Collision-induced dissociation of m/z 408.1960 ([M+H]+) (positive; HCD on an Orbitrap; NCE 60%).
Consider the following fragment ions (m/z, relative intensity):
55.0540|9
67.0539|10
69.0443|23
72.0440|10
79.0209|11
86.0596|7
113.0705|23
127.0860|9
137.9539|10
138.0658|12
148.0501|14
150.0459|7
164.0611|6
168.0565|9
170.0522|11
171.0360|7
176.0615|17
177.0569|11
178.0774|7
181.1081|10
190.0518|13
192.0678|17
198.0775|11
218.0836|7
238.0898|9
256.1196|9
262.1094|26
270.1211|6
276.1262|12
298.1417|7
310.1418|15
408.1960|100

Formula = C18H23F2N7O2
Smiles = CC1COCCN1c1nc(-c2cnc(N)cc2C(F)F)nc(N2CCOCC2)n1
